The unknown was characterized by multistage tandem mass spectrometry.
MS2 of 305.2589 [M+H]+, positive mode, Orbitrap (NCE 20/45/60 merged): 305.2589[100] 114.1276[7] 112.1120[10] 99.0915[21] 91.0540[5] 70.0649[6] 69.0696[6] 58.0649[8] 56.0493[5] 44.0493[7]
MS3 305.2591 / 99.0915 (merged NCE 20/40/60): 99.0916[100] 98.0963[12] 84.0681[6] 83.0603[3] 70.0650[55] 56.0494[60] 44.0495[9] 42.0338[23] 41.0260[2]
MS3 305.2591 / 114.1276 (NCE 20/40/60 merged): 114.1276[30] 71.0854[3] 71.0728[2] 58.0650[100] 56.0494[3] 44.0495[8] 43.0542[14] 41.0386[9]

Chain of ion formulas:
C19H33N2O+, minus C14H22O gives C5H11N2+
C19H33N2O+, minus C12H17NO gives C7H16N+
What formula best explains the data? C19H32N2O. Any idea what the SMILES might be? CC(C)(C)c1ccccc1OCCCCCN1CCNCC1. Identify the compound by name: 2-tert-butylphenyl 5-(1-piperazinyl)pentyl ether.
